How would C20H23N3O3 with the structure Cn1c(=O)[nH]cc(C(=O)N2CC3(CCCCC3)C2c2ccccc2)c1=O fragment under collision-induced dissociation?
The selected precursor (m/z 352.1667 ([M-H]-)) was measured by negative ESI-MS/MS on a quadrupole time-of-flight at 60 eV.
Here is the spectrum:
strong (>30%): 96.0335 [C4H4N2O-] 124.0285 [C5H4N2O2-] 150.0314 [C6H4N3O2-]
medium (5-30%): 152.0222 [C6H4N2O3-] 180.0398 [C7H6N3O3-]
weak (<5%): 153.0301 [C6H5N2O3-] 180.0456 256.0710 [C13H10N3O3-]
Ion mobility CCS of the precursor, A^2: 192.1
